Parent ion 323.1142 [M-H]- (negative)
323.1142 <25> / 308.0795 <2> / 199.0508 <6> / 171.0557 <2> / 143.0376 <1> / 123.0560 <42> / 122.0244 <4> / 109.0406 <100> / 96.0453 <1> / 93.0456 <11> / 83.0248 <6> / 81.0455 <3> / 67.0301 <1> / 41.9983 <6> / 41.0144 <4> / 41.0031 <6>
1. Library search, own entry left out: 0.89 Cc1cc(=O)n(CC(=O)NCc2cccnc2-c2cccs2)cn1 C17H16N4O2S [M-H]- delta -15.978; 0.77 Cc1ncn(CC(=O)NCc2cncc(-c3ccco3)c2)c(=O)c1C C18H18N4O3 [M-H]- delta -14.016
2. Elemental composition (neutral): C17H16N4O3
3. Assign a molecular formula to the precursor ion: C17H15N4O3-
4. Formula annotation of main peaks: 199.0508 C11H7N2O2-, 123.0560 C6H7N2O-, 122.0244 C6H4NO2-, 109.0406 C5H5N2O-, 93.0456 C5H5N2-, 41.9983 CNO-, 41.0031 C2HO-
5. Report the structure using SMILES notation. Cc1cc(=O)n(CC(=O)NCc2ccc(-c3ccoc3)nc2)cn1
6. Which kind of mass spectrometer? Orbitrap ID-X, MSn scans merged into one pseudo-MS2
7. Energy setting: NCE 20/30/40/60 merged
